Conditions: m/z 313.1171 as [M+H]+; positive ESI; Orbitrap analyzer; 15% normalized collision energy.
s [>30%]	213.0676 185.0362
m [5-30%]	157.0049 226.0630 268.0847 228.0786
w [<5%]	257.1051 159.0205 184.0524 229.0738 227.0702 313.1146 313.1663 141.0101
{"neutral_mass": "312.1102", "precursor_ion": "C12H18ClN6O2+", "fragments": "228.0786 C11H15ClNO2+; 226.0630 C11H13ClNO2+; 213.0676 C11H14ClO2+; 185.0362 C9H10ClO2+", "formula": "C12H17ClN6O2", "rdbe": "7", "groups": "benzene ring; aryl chloride", "smiles": "CCOc1cc(CNn2nnnc2N)cc(Cl)c1OCC", "name": "N~1~-(3-chloro-4,5-diethoxybenzyl)-1H-tetrazole-1,5-diamine"}
